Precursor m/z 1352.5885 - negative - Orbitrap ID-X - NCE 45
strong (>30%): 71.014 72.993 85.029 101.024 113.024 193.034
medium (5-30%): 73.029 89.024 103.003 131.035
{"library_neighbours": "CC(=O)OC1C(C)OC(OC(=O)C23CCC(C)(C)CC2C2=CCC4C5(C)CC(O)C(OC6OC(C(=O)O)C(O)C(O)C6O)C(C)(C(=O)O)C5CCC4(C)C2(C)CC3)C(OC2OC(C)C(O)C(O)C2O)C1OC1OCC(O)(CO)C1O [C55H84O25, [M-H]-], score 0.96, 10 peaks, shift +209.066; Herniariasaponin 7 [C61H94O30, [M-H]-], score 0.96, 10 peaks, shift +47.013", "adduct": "[M]-", "neutral_mass": "1352.5885", "formula": "C62H96O32", "fragments": "113.024 C5H5O3-, 101.024 C4H5O3-, 85.029 C4H5O2-, 72.993 C2HO3-, 71.014 C3H3O2-", "class": "Prenol lipids / Terpene glycosides", "smiles": "C1(C)OC(OC(=O)C23CCC4(C)C(=CCC5C6(C)CC(O)C(OC7OC(C(=O)O)C(O)C(O)C7O)C(C)(C(=O)O)C6CCC54C)C2CC(C)(C)CC3O)C(OC2OC(C)C(O)C(OC3OC(CO)C(O)C(O)C3O)C2O)C(OC2OC(CO)C(O)C(O)C2O)C1OC(C)=O"}
